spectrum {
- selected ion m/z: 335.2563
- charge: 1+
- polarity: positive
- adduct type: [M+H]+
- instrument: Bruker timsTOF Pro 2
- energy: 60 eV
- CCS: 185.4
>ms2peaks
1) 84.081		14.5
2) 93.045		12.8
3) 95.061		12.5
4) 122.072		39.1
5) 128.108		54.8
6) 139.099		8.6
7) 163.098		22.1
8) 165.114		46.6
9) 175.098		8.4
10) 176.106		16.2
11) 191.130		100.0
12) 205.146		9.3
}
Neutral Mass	334.2481
Precursor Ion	C17H31N6O+
Fragments	191.130 C10H15N4+, 165.114 C8H13N4+, 163.098 C8H11N4+, 128.108 C7H14NO+, 122.072 C6H8N3+, 95.061 C5H7N2+, 93.045 C5H5N2+, 84.081 C5H10N+
Formula	C17H30N6O
Rdbe	6
Groups	tertiary amine; aniline nitrogen; piperazine; morpholine; pyrimidine
Smiles	CC(CN1CCOCC1)N1CCN(c2ccnc(N(C)C)n2)CC1
